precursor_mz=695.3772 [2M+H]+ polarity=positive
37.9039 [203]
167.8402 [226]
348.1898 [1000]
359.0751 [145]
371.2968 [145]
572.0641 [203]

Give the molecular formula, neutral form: C19H21N7
Instrument: Bruker timsTOF Pro 2
Which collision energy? 40 eV
CCS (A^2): 234.2
